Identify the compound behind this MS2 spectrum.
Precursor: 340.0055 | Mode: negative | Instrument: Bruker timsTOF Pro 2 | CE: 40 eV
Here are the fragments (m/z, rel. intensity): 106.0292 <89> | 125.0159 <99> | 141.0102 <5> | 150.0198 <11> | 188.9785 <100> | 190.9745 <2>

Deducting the [M-H]- adduct from the precursor gives 340.0055 + 1.0073 = 341.0128 Da.
Elemental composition C14H12ClNO5S (+0.9 ppm, RDBE 9), picked from 108 formulas within 10 ppm.
Fragment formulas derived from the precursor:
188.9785 C7H6ClO2S-, loss of C7H5NO3
150.0198 C7H4NO3-, loss of C7H7ClO2S
125.0159 C7H6Cl-, loss of C7H5NO5S
106.0292 C6H4NO-, loss of C8H7ClO4S
For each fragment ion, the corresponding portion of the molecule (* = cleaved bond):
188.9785 *S(=O)(=O)c1cc(Cl)ccc1C
150.0198 *Nc1ccc(C(=O)O)cc1O
125.0159 *c1cc(Cl)ccc1C
106.0292 *Nc1ccc(*)cc1O
Formula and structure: C14H12ClNO5S; Cc1ccc(Cl)cc1S(=O)(=O)Nc1ccc(C(=O)O)cc1O
Be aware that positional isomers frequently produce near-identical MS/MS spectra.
